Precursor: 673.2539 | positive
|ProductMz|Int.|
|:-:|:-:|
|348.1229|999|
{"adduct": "[2M+Na]+", "formula": "C19H19NO4", "rdbe": "11", "instrument": "Bruker timsTOF Pro 2", "collision_energy": "stepped 20/40/60 eV", "ccs": "259.3"}
